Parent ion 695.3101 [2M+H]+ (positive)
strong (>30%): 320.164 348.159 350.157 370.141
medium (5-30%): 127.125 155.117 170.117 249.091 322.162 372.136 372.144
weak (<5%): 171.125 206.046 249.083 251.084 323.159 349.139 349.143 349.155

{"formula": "C17H22ClN5O", "precursor_ion": "C34H45Cl2N10O2+", "fragments": "348.159 C17H23ClN5O+; 320.164 C16H23ClN5+; 127.125 C7H15N2+", "smiles": "CCC1C(=O)NCCCN1Cc1nnc(-c2ccc(Cl)cc2)n1C", "name": "(3R)-4-{[5-(4-chlorophenyl)-4-methyl-4H-1,2,4-triazol-3-yl]methyl}-3-ethyl-1,4-diazepan-2-one", "instrument": "Bruker timsTOF Pro 2", "collision_energy": "40 eV", "ccs": "257.8"}
